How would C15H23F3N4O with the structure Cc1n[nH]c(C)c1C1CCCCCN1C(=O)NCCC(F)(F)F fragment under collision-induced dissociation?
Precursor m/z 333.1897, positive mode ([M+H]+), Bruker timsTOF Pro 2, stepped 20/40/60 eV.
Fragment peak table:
333.191 (100, C15H24F3N4O+), 237.121 (23, C10H16F3N2O+), 220.145 (11, C12H18N3O+), 194.166 (9), 135.093 (4), 109.076 (22, C6H9N2+), 98.097 (54, C6H12N+), 97.077 (5, C5H9N2+)
Ion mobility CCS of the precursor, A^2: 176.1
